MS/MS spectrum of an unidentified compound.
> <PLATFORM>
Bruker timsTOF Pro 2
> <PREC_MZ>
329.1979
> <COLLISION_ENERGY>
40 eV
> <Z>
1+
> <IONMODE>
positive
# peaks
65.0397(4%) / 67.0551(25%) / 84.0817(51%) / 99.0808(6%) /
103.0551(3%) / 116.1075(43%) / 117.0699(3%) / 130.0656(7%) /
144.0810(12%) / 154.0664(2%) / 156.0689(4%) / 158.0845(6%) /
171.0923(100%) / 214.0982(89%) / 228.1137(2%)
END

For [M+H]+ the neutral molecule weighs 329.1979 - 1.0073 = 328.1906.
Filtering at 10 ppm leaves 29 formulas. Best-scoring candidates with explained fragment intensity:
C9H26FN8O2P +1.8 ppm, 93%
C18H24N4O2 +2.1 ppm, 100%
C10H28N6O4S +4.1 ppm, 83%
C11H21FN10O +6.8 ppm, 72%
C18H24N4O2 (+2.1 ppm, RDBE 9) gives the best fit to the product ions.
Breaking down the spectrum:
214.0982 C12H12N3O+, loss of C6H13NO
171.0923 C11H11N2+, loss of C7H14N2O2
116.1075 C6H14NO+, loss of C12H11N3O
84.0817 C5H10N+, loss of C13H15N3O2
67.0551 C5H7+, loss of C13H18N4O2
With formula C18H24N4O2, the structure that explains the spectrum is COC1CCC(NC(=O)NCCc2ccc(-n3cccn3)cc2)C1.
